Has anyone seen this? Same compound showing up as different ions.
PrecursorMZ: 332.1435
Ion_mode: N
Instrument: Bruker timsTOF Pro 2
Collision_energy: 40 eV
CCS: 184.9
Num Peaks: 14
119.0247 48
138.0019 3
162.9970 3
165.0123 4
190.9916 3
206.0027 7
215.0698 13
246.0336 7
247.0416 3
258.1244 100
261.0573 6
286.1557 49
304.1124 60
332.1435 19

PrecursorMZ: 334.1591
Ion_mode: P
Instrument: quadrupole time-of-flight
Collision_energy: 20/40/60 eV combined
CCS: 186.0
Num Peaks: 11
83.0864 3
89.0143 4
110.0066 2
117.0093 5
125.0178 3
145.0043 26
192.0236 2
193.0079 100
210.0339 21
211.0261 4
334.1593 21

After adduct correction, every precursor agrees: 333.1508 from 332.1435 as [M-H]-, 333.1518 from 334.1591 as [M+H]+.
Question: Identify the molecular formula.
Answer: C17H23N3O2S
Question: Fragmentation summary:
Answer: from the [M+H]+ precursor, 193.0079 C8H5N2O2S+; 145.0043 C7HN2O2+; 117.0093 C6HN2O+; 89.0143 C5HN2+; 83.0864 C6H11+
Question: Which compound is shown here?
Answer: 5-cyano-N-{[1-(2-methylpropyl)cyclobutyl]methyl}-6-(methylsulfanyl)-2-oxo-1,2-dihydropyridine-3-carboxamide
Question: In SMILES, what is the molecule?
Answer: C(NC(=O)c1cc(C#N)c(SC)[nH]c1=O)C1(CC(C)C)CCC1
